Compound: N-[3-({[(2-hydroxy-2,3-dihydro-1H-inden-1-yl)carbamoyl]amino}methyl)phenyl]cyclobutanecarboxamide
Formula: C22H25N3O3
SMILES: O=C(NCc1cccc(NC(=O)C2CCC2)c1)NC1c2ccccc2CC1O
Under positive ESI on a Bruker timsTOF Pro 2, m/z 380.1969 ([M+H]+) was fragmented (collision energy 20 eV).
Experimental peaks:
strong (>30%): 133.065 150.092 188.108 205.134 231.114 248.140
medium (5-30%): 149.072
weak (<5%): 380.194
Collision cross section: 189.1
